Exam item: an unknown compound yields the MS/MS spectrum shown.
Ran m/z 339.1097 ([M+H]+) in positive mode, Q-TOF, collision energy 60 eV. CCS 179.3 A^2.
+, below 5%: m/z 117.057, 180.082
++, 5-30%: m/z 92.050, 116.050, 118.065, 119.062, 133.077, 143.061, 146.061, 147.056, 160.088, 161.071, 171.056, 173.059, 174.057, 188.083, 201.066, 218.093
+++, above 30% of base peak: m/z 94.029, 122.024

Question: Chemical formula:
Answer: C17H14N4O4
Question: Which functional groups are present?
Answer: amide; phenol; benzene ring; pyridine; pyrazole
Question: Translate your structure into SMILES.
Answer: Cc1[nH]nc(NC(=O)c2cccnc2O)c1-c1ccc2c(c1)OCO2
